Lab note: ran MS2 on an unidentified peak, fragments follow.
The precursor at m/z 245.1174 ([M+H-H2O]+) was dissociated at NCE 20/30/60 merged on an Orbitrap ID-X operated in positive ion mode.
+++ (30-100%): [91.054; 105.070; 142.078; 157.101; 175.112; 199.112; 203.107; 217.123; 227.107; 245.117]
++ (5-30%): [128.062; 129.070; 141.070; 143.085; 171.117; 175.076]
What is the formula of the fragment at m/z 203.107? C13H15O2+
What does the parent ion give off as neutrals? H2O (water) to 227.107, CO (carbon monoxide) to 217.123, CH2O2 (formic acid (or H2O + CO)) to 199.112
Proposed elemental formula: C15H18O4
What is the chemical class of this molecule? Prenol lipids / Terpene lactones
Connectivity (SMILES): C=C1C(=O)OC2C1CCC(C)=C1CCC(=O)OC12C
Which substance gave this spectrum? Psilostachyin B
